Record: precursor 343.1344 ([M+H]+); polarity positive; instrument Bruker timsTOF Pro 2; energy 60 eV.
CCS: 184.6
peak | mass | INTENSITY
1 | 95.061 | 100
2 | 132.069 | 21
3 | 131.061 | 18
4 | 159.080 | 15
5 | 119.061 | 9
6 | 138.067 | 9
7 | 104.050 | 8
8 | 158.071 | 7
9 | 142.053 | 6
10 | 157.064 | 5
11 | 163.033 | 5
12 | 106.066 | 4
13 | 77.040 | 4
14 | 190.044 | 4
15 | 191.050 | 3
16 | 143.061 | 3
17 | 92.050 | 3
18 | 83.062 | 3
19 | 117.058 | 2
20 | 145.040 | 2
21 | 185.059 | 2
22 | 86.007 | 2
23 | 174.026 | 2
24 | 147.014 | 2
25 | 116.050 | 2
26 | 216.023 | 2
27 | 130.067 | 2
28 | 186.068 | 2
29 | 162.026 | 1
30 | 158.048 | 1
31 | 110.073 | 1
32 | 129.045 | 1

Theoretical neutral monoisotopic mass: 342.1263
Determine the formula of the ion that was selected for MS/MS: C16H19N6OS+
Which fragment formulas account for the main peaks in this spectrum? 158.071 C9H8N3+; 138.067 C6H8N3O+; 95.061 C5H7N2+
Q: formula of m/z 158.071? C9H8N3+
Seeing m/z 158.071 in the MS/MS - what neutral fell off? C7H11N3OS
Substructure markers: 77.040 = phenyl
Molecular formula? C16H18N6OS
How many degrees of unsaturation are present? 11
Detected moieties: urea; thioether; benzene ring; pyrazole
Proposed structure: S(C)c1cnn(-c2ccccc2)c1NC(=O)NCc1ccnn1C
